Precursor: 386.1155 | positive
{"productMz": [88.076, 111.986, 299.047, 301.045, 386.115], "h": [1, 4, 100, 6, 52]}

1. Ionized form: [M+H]+
2. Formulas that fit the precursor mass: C12H16FN9O3S (+0.4 ppm), C20H12FN7O (-1.3 ppm), C17H18F3N3O2S (+2.7 ppm), C15H20F4NO4P (+4.2 ppm), C16H24N3O2PS2 (+9.0 ppm); 139 CHNOPSFCl formulas within 10 ppm
3. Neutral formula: C17H18F3N3O2S
4. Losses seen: C4H9NO (morpholine) to 299.047
5. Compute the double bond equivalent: 9
6. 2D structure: s1cnc(C(=O)NCC(c2ccc(C(F)(F)F)cc2)N2CCOCC2)c1
7. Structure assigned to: N-[2-(morpholin-4-yl)-2-[4-(trifluoromethyl)phenyl]ethyl]-1,3-thiazole-4-carboxamide
8. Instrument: Bruker timsTOF Pro 2
9. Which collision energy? 20 eV
10. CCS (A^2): 187.1
